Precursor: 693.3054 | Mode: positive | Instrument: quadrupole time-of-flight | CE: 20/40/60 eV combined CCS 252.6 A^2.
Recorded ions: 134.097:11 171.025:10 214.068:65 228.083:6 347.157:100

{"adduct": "[2M+H]+", "formula": "C19H20F2N2O2", "groups": "amide; tertiary amine; benzene ring; piperazine", "smiles": "CN1CCN(C(=O)c2ccc(OC(F)F)cc2)C(c2ccccc2)C1", "name": "1-[4-(difluoromethoxy)benzoyl]-4-methyl-2-phenylpiperazine"}
